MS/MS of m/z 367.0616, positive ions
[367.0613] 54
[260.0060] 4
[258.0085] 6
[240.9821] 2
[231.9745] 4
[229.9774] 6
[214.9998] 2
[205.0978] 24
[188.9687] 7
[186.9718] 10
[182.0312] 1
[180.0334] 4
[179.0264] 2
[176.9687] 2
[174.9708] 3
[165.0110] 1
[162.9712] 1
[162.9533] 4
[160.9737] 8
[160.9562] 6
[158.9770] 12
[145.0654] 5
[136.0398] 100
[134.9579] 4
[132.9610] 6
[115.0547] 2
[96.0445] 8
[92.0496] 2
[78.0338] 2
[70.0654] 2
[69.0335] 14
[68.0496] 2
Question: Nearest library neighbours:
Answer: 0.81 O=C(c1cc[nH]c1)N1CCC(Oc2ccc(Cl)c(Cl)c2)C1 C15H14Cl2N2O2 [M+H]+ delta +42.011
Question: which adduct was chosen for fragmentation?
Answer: [M+H]+
Question: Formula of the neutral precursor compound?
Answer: C17H16Cl2N2O3
Question: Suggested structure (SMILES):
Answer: O=C(c1cc(C2CC2)on1)N1CCC(Oc2ccc(Cl)c(Cl)c2)C1
Question: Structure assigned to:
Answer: 5-cyclopropyl-3-[3-(3,4-dichlorophenoxy)pyrrolidine-1-carbonyl]-1,2-oxazole
Question: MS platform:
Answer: Bruker timsTOF Pro 2
Question: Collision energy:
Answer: 20/40/60 eV combined
Question: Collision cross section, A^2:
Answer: 183.6
